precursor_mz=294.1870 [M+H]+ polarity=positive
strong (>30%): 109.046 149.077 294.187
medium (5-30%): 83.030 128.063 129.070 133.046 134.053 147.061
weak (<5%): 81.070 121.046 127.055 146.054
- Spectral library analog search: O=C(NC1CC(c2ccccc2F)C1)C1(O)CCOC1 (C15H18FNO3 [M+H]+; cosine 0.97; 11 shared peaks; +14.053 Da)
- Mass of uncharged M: 293.1791
- Molecular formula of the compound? C17H24FNO2
- What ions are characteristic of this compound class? 109.046 = fluorobenzyl
- Double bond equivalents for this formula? 6
- 2D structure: OCCC1(CNC2CC(c3ccc(F)cc3)C2)CCOC1
- MS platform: Bruker timsTOF Pro 2
- Energy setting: 20/40/60 eV combined
- Collision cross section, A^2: 170.1
